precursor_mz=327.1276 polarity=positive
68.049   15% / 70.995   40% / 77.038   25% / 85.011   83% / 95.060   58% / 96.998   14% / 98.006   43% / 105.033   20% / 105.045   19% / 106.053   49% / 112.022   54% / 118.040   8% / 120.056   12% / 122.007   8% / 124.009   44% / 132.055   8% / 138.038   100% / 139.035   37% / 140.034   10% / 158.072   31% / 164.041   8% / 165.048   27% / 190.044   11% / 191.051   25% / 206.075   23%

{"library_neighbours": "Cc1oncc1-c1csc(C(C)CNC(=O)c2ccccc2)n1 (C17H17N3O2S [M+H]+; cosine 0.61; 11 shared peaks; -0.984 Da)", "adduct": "[M+H]+", "candidate_formulas": "C17H18N4OS (+0.6 ppm), C14H16F6N2 (-4.4 ppm), C19H16F2N2O (-8.4 ppm), C17H23FOS2 (+8.9 ppm); 51 CHNOPSFCl formulas within 10 ppm", "formula": "C17H18N4OS", "smiles": "Cn1cc(-c2csc(C(C)(C)NC(=O)c3ccccc3)n2)cn1", "instrument": "Bruker timsTOF Pro 2", "collision_energy": "60 eV", "ccs": "179.3"}
